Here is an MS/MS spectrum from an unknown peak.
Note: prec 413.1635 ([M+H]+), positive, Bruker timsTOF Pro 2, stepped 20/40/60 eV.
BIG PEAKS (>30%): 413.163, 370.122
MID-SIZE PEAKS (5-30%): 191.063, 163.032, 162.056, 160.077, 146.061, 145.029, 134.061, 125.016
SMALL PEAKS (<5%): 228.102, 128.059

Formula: C23H25ClN2O3
Smiles: CN1CC(C(=O)NCC2(c3ccc(Cl)cc3)CCOCC2)c2ccccc2C1=O
